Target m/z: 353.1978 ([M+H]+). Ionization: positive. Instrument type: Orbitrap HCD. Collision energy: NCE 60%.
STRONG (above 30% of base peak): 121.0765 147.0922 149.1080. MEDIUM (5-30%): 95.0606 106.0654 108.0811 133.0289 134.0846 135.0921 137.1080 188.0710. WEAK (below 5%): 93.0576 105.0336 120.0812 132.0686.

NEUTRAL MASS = 352.1899
FORMULA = C20H24N4O2
RDBE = 11
SMILES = c1(CNC(=O)c2cccc(C(=O)NC3CC3)c2)c2c(nn1C)CCCC2
